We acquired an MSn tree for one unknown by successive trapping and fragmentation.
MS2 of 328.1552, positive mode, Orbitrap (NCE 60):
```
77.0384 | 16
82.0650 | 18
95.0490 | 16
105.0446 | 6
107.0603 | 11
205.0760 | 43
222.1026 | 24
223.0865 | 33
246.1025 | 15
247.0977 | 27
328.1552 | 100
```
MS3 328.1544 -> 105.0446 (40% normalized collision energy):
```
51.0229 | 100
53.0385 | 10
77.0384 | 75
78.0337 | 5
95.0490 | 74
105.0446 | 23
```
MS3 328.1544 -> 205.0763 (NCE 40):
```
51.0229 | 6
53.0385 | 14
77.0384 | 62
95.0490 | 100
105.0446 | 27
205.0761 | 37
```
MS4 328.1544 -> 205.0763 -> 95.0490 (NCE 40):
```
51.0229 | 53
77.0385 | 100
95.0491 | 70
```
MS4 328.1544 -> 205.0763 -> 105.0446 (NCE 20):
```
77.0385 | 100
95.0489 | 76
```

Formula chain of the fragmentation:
C20H18N5+ -(C14H13N3)-> C6H5N2+
C20H18N5+ -(C6H9N3)-> C14H9N2+ -(C8H4)-> C6H5N2+
Question: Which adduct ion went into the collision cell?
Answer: [M+H]+
Question: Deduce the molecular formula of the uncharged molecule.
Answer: C20H17N5
Question: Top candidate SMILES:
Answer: Cc1cc(C)nc(Nc2nc(-c3ccccc3)c3ccccc3n2)n1
